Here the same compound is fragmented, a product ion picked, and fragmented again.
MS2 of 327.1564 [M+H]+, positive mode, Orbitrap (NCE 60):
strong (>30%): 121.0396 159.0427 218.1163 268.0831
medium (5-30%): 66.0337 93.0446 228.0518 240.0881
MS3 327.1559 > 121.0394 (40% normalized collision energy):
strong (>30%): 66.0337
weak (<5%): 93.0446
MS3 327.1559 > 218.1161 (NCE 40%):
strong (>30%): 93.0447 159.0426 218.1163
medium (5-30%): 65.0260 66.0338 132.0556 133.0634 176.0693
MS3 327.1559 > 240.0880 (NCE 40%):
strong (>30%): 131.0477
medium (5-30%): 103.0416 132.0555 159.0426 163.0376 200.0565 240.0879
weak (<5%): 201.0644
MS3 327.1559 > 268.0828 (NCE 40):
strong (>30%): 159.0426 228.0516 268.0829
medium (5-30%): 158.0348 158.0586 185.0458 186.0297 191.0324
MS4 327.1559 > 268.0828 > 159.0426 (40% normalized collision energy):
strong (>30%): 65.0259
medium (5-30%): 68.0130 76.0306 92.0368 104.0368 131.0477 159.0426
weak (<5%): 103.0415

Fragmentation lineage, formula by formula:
C16H19N6O2+ -(C5H5N2O)-> C11H14N4O+
C16H19N6O2+ -(C4H9NO)-> C12H10N5O+
C16H19N6O2+ -(C3H9N)-> C13H10N5O2+ -(C5H5N2O)-> C8H5N3O+
1. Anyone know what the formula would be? C16H18N6O2
2. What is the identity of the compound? 2-[7-(3-CYCLOPROPYL-1,2,4-OXADIAZOL-5-YL)-[1,2,4]TRIAZOLO[4,3-A]PYRIDIN-3-YL]-N-(PROPAN-2-YL)ACETAMIDE
3. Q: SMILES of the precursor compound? CC(C)NC(=O)Cc1nnc2cc(-c3nc(C4CC4)no3)ccn12
